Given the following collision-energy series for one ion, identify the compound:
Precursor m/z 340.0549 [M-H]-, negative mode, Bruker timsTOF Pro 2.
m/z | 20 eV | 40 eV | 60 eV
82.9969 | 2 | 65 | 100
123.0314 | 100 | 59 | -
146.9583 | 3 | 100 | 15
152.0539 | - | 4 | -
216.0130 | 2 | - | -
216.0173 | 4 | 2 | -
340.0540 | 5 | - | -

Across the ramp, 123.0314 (C4H3N4O-) is the base peak at the low end and 82.9969 (C4H3S-) at the high end.
Question: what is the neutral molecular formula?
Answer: C12H15N5O3S2
Question: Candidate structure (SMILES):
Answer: O=C(NCc1c[nH]nn1)c1sccc1S(=O)(=O)N1CCCC1
Question: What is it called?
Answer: 3-(pyrrolidine-1-sulfonyl)-N-[(1H-1,2,3-triazol-4-yl)methyl]thiophene-2-carboxamide
